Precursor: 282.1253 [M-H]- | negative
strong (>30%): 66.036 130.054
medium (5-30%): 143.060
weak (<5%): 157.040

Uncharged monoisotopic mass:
283.1321
Based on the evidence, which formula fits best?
C16H17N3O2
Which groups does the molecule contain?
amide; methoxy; benzene ring; indole
Structure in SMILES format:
c12ccn(CCOC)c1ccc(NC(=O)c1ccc[nH]1)c2
Known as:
N-[1-(2-methoxyethyl)-1H-indol-5-yl]-1H-pyrrole-2-carboxamide
Instrument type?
Bruker timsTOF Pro 2
CE:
60 eV
Collision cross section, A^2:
176.5
